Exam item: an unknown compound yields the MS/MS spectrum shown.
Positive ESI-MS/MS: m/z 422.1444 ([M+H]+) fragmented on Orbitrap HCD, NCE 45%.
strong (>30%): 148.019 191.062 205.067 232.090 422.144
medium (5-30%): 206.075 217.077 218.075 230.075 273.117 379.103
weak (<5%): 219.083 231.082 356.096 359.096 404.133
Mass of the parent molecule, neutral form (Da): 421.1373
Determine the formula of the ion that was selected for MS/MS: C22H21FN5OS+
Assign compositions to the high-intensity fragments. 232.090 C12H14N3S+, 191.062 C10H8FN2O+, 148.019 C8H3FNO+
Peak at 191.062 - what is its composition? C10H8FN2O+
Fragment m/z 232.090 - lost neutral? C10H7FN2O
What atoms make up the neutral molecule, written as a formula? C22H20FN5OS
Double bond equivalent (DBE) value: 15
Notes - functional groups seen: amide; nitrile; benzene ring; pyridine; piperazine; thiazole; aryl fluoride
What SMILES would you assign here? CCc1csc(-c2ccc(N3CCN(C(=O)c4ccc(C#N)cc4F)CC3)nc2)n1
Proper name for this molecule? 4-({4-[5-(4-ETHYL-1,3-THIAZOL-2-YL)-2-PYRIDYL]PIPERAZINO}CARBONYL)-3-FLUOROBENZONITRILE
